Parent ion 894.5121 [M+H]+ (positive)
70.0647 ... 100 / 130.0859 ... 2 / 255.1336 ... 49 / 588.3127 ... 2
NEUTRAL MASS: 893.5051
FORMULA: C50H67N7O8
CLASS: Carboxylic acids and derivatives / Amino acids, peptides, and analogues
SMILES: COC(=O)NC(C(=O)N1CCCC1C(=O)Nc1ccc(C2CCC(c3ccc(NC(=O)C4CCCN4C(=O)C(NC(=O)OC)C(C)C)cc3)N2c2ccc(C(C)(C)C)cc2)cc1)C(C)C
NAME: Ombitasvir
INSTRUMENT: Orbitrap ID-X
COLLISION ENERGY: NCE 20
